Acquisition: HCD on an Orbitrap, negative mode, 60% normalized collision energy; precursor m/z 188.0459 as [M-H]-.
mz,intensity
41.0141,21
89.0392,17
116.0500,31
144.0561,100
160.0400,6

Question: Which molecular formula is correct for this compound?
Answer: C9H7N3O2
Question: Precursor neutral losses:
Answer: CO2 (carbon dioxide) to 144.0561
Question: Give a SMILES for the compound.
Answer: n1cnc(-c2ccc(C(=O)O)cc2)[nH]1
